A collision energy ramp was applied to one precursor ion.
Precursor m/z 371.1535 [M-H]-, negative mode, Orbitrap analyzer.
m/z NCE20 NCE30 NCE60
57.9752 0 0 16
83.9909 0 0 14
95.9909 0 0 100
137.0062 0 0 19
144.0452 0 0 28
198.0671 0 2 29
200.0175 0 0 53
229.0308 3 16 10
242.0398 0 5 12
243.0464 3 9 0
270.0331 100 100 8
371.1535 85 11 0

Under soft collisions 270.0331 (C13H8N3O2S-) leads; under hard collisions 95.9909 (C4H2NS-) leads.
Q: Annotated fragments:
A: 270.0331 C13H8N3O2S-, 242.0398 C12H8N3OS-, 198.0671 C11H8N3O-, 95.9909 C4H2NS-
Q: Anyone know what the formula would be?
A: C19H24N4O2S
Q: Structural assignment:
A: CC(C)N(C(=O)CSc1ccc(NC(=O)c2ccccc2)nn1)C(C)C
